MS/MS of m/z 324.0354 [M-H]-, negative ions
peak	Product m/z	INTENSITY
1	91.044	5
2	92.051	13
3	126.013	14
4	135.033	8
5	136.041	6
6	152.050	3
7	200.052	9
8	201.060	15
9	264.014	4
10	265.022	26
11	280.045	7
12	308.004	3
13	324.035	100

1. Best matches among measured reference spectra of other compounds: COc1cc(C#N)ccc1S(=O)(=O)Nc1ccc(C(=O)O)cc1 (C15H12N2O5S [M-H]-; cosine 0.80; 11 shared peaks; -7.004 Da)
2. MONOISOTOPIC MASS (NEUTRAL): 325.0420
3. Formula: C14H12FNO5S
4. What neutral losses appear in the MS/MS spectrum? CO2 (carbon dioxide) to 280.045
5. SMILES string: COc1ccc(F)cc1S(=O)(=O)Nc1ccc(C(=O)O)cc1
6. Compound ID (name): 4-(5-fluoro-2-methoxybenzenesulfonamido)benzoic acid
7. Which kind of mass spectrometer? Bruker timsTOF Pro 2
8. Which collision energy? stepped 20/40/60 eV
9. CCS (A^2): 167.1
